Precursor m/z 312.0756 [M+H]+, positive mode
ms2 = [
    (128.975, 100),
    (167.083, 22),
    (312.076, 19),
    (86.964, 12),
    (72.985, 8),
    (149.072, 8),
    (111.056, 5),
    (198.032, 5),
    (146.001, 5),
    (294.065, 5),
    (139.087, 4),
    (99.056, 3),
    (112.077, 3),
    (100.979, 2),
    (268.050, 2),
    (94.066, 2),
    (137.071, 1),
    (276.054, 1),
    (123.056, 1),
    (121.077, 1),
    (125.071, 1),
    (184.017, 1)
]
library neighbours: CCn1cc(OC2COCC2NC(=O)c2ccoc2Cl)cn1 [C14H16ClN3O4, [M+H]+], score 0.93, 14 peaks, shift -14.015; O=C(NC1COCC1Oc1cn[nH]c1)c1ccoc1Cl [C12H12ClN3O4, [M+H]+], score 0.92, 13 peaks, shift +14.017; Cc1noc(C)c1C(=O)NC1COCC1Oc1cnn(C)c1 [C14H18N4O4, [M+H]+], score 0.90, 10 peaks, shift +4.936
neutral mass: 311.0673
formula: C13H14ClN3O4
precursor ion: C13H15ClN3O4+
rdbe: 8
smiles: Cn1cc(OC2COCC2NC(=O)c2ccoc2Cl)cn1
instrument: Bruker timsTOF Pro 2
collision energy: stepped 20/40/60 eV
